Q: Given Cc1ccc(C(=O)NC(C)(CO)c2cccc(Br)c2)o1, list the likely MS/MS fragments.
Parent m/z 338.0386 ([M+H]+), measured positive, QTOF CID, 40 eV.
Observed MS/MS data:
- S [>30%]: 109.029 [C6H5O2+]	126.056 [C6H8NO2+]
- M [5-30%]: 83.050 [C5H7O+]	91.055
- W [<5%]: 116.063 [C9H8+]	134.074 [C9H10O+]	212.992 [C9H10BrO+]
CCS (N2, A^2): 244.6
